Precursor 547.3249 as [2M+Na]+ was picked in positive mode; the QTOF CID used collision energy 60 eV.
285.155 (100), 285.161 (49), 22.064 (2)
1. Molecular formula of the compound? C15H22N2O2
